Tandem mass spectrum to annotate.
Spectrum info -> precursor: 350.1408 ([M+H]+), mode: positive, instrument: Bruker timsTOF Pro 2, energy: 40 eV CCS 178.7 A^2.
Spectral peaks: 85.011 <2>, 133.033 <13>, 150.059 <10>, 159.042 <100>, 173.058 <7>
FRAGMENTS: 173.058 C9H8F3+, 150.059 C5H12NO2S+, 133.033 C5H9O2S+
FORMULA: C16H22F3NO2S
GROUPS: secondary amine; benzene ring; trifluoromethyl
SMILES: CC(C)(CNC1CCCS(=O)(=O)C1)c1ccc(C(F)(F)F)cc1
NAME: 3-({2-methyl-2-[4-(trifluoromethyl)phenyl]propyl}amino)-1lambda6-thiane-1,1-dione
